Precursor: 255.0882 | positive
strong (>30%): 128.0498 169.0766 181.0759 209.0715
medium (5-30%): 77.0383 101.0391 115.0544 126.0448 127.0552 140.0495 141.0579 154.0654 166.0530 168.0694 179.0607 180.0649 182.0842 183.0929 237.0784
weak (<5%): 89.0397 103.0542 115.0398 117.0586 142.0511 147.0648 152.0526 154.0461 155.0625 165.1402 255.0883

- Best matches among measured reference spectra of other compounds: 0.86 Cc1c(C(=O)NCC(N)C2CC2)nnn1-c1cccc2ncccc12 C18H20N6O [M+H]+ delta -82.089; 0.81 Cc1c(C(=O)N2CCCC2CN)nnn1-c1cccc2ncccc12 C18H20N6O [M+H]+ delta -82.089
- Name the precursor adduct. [M+H]+
- Anyone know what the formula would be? C13H10N4O2
- State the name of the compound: 5-methyl-1-(quinolin-5-yl)-1H-1,2,3-triazole-4-carboxylic acid
- Structure, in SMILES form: Cc1c(C(=O)O)nnn1-c1cccc2ncccc12
- Which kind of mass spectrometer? Bruker timsTOF Pro 2
- Collision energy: 20/40/60 eV combined
- Collision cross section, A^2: 241.0
